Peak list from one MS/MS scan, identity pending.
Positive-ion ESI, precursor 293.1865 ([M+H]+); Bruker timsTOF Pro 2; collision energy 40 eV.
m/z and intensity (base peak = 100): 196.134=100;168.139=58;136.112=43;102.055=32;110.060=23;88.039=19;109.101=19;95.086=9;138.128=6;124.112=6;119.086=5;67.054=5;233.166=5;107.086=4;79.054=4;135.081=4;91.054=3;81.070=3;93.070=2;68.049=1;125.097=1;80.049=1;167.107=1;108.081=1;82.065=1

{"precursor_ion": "C16H25N2O3+", "fragments": "196.134 C11H18NO2+; 168.139 C10H18NO+; 136.112 C9H14N+; 110.060 C6H8NO+; 109.101 C8H13+; 102.055 C4H8NO2+; 95.086 C7H11+; 88.039 C3H6NO2+", "formula": "C16H24N2O3", "groups": "ester, methoxy, tertiary amine, pyrrolidine", "smiles": "CCc1cnc(CN2C(C(=O)OC)CC3CCCCC32)o1"}
